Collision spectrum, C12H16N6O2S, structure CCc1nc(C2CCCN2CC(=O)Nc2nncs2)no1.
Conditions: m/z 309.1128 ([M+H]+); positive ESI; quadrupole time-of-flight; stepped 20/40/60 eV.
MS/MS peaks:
dominant: 110.061 / 211.066
intermediate: 82.066 / 180.114 / 309.113
minor: 70.066 / 114.012 / 124.088 / 127.992
CCS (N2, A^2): 171.8
